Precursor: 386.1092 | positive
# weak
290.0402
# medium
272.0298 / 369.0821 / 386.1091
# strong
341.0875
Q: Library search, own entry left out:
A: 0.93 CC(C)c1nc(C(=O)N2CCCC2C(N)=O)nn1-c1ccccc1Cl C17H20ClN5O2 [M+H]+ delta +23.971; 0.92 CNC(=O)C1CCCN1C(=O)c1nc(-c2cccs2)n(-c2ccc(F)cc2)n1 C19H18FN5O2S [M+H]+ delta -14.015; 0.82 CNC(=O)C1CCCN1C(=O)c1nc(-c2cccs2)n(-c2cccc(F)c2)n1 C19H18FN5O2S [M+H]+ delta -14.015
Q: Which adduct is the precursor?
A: [M+H]+
Q: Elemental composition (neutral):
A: C18H16FN5O2S
Q: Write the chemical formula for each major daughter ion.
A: 369.0821 C18H14FN4O2S+, 341.0875 C17H14FN4OS+, 272.0298 C13H7FN3OS+
Q: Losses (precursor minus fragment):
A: H3N (ammonia) to 369.0821; CH3NO (formamide (or NH3 + CO)) to 341.0875
Q: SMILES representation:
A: NC(=O)C1CCCN1C(=O)c1nc(-c2cccs2)n(-c2ccc(F)cc2)n1
Q: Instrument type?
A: Bruker timsTOF Pro 2
Q: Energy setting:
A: 20 eV
Q: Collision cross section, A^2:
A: 189.5
